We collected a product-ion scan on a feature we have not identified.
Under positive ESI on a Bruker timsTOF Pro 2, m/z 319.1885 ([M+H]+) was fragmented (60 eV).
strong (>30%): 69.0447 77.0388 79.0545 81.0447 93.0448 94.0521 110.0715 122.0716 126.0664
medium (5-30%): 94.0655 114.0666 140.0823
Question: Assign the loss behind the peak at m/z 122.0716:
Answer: C9H15N3O2
Question: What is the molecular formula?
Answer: C15H22N6O2
Question: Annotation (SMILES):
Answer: Cc1nccc(NCC2CC(c3nn(C)c(=O)n3C)CC2O)n1
